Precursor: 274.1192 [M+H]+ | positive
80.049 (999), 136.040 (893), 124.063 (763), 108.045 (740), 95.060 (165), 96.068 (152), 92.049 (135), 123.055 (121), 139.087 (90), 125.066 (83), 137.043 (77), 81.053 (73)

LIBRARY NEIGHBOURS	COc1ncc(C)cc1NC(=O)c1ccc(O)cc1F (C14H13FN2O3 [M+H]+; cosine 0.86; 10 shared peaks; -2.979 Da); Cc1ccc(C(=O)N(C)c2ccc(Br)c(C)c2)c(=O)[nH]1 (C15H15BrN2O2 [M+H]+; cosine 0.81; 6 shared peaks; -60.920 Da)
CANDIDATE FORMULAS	C7H21ClN5O2P (-0.8 ppm), C11H16FN3O4 (-2.1 ppm), C14H15N3O3 (+2.1 ppm), C9H15F4N3O2 (+6.9 ppm); 24 CHNOPSFCl formulas within 10 ppm
FORMULA	C14H15N3O3
FRAGMENTS	136.040 C7H6NO2+, 124.063 C6H8N2O+, 80.049 C5H6N+
SMILES	COc1ccc(C)nc1NC(=O)c1ccc(C)[nH]c1=O
INSTRUMENT	Bruker timsTOF Pro 2
COLLISION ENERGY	60 eV
CCS	157.4
